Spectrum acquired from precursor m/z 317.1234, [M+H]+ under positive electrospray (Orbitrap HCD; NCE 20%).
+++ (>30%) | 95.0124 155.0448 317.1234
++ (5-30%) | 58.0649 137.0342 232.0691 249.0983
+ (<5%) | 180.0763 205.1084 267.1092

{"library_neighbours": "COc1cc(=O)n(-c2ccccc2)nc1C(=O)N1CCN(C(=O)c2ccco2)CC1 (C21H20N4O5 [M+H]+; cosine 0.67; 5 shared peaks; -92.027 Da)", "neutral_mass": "316.1172", "candidate_formulas": "C9H17N8O3P (0.0 ppm), C16H17FN4S (+1.0 ppm), C13H24ClF2O2P (-2.9 ppm), C15H16N4O4 (-3.3 ppm); 23 CHNOPSFCl formulas within 5 ppm", "formula": "C15H16N4O4", "fragments": "249.0983 C11H13N4O3+; 137.0342 C6H5N2O2+; 95.0124 C5H3O2+", "groups": "amide, piperazine, furan", "smiles": "Cn1nc(C(=O)N2CCN(C(=O)c3ccco3)CC2)ccc1=O"}
